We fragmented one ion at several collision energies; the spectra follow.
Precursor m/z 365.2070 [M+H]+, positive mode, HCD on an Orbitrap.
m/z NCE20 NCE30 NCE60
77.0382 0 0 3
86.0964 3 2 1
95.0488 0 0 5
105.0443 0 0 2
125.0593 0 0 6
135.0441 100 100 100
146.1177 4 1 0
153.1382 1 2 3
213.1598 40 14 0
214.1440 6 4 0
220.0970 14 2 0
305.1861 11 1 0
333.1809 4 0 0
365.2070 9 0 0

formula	C19H28N2O5
smiles	C(CNC(=O)c1ccc(OC)cc1)CC(=O)NC(CC(C)C)C(=O)OC
name	methyl N-(4-(((4-methoxyphenyl)carbonyl)amino)butanoyl)leucinate
